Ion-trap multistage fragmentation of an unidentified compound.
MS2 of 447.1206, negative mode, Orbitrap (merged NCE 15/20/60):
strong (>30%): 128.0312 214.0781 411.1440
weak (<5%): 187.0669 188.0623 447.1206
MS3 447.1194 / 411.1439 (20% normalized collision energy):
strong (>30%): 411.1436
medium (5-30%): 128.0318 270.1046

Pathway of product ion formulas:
C22H19ClF3N4O-, minus ClH gives C22H18F3N4O-
Q: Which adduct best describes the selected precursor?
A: [M+Cl]-
Q: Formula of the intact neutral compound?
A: C22H19F3N4O
Q: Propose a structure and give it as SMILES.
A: O=C(Nc1cc(F)cc(F)c1)C1CCCN(c2ccnc(-c3ccc(F)cc3)n2)C1
